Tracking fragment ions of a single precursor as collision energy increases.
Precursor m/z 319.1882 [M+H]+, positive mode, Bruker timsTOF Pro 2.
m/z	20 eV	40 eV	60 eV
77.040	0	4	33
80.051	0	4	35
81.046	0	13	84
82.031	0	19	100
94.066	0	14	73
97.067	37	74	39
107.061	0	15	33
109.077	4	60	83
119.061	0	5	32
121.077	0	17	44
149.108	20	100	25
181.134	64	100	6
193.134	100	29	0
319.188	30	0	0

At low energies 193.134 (C11H17N2O+) dominates the spectrum; 82.031 (C4H4NO+) does so at high energies.
Fragments: 193.134 C11H17N2O+, 181.134 C10H17N2O+, 149.108 C9H13N2+, 121.077 C7H9N2+, 119.061 C7H7N2+, 109.077 C6H9N2+, 107.061 C6H7N2+, 94.066 C6H8N+
Formula: C15H22N6O2
Smiles: CCn1cc(C2OCCCC2CNC(=O)c2cnnn2C)cn1
